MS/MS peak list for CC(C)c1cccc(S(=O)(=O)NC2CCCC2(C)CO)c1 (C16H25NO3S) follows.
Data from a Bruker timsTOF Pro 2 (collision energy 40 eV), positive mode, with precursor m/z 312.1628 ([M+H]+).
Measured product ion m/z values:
mz,intensity,formula
77.040,65,C6H5+
79.055,46,C6H7+
91.055,662,C7H7+
93.071,102,C7H9+
95.086,715,C7H11+
103.055,51,C8H7+
104.063,36,C8H8+
110.097,67,C7H12N+
117.071,148,C9H9+
119.087,999,C9H11+
137.097,47,
141.001,43,C6H5O2S+
158.028,25,C6H8NO2S+
183.048,69,C9H11O2S+
200.074,24,C9H14NO2S+
CCS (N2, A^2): 174.2
